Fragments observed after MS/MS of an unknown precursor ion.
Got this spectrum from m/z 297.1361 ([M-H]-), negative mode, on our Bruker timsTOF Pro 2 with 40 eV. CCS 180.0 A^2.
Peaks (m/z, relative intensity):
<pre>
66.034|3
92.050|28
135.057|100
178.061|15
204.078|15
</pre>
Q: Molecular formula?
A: C16H18N4O2
Q: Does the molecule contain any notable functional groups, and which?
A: amide; pyridine; pyrimidine
Q: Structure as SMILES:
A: CC(Cc1ccncc1)NC(=O)c1cc(=O)[nH]c(C2CC2)n1
